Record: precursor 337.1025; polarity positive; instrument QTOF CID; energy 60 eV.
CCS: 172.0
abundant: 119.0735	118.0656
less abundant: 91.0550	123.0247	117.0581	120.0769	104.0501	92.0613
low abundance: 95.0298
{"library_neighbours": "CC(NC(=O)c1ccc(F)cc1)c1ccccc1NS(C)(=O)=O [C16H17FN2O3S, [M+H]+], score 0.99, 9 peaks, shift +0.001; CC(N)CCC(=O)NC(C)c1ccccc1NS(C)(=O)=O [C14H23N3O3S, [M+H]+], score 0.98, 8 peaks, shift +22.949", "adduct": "[M+H]+", "formula": "C16H17FN2O3S", "smiles": "O=C(NC(C)c1ccccc1NS(C)(=O)=O)c1ccccc1F"}
